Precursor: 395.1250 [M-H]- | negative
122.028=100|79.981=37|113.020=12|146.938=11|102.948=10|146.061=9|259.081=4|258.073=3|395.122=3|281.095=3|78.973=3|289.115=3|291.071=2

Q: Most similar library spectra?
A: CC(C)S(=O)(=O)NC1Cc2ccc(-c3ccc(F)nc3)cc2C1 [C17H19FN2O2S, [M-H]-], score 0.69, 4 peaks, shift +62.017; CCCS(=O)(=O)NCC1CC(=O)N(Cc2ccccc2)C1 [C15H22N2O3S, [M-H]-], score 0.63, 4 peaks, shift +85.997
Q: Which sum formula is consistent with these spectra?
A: C19H22F2N2O3S
Q: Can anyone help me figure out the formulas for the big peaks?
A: 281.095 C13H17N2O3S-; 146.061 C9H8NO-; 122.028 C3H8NO2S-; 113.020 C6H3F2-; 79.981 H2NO2S-; 78.973 HNO2S-
Q: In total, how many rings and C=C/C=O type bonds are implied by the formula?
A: 9
Q: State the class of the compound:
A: Benzene and substituted derivatives / Anilides
Q: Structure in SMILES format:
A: CC(CNS(=O)(=O)C(C)C)c1ccc(NC(=O)c2cc(F)cc(F)c2)cc1
Q: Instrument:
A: Orbitrap ID-X
Q: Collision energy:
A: NCE 45
